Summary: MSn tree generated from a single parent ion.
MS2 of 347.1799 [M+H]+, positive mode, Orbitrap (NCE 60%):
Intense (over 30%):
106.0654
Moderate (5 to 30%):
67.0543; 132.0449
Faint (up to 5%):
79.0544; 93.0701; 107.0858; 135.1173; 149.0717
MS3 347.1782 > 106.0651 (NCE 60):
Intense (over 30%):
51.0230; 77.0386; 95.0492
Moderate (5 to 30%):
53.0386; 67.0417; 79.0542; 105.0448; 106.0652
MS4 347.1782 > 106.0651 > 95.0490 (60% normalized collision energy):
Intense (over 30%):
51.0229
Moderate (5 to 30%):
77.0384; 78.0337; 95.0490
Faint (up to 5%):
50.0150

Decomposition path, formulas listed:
C19H27N2O2S+ -(C12H19NO2S)-> C7H8N+
Formula: C19H26N2O2S
Smiles: N(C(=O)NC1CC2CC1C1CCCC21)c1ccccc1C[S+](C)[O-]
